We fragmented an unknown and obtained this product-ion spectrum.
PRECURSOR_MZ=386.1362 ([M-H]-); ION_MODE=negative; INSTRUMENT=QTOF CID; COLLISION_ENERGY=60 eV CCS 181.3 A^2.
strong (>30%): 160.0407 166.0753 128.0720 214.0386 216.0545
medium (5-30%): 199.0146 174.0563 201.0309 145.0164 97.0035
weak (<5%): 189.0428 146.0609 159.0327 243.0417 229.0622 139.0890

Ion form [M-H]-; neutral M computed as 386.1362 + 1.0073 = 387.1435.
Of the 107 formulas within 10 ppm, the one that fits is C19H21N3O6 (+1.1 ppm, RDBE 11).
Peak-by-peak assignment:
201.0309 C10H5N2O3-, loss of C9H15NO3
199.0146 C10H3N2O3-, loss of C9H17NO3
174.0563 C10H8NO2-, loss of C9H12N2O4
166.0753 C8H10N2O2-, loss of C11H10NO4
160.0407 C9H6NO2-, loss of C10H14N2O4
146.0609 C9H8NO-, loss of C10H12N2O5
128.0720 C6H10NO2-, loss of C13H10N2O4
Substructures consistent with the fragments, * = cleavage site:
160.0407 *c1ccc2c(c1)C(=O)N(C)C2=O
128.0720 *N1CCCC(C(=O)O)C1
Confirmed: O=C1c2cc(C(=O)N(C)CC(=O)N3CCCC(C(=O)O)C3)ccc2C(=O)N1C (C19H21N3O6).
